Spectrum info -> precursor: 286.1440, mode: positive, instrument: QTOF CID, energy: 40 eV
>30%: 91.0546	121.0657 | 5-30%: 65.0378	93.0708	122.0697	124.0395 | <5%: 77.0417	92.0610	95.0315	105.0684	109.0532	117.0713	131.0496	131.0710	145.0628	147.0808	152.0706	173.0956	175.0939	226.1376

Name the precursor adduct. [M+H-H2O]+
Which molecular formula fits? C17H21NO4
Structure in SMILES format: COc1ccccc1CC1CCCN1C(=O)C1CC1C(=O)O
Best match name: 2-{2-[(2-methoxyphenyl)methyl]pyrrolidine-1-carbonyl}cyclopropane-1-carboxylic acid
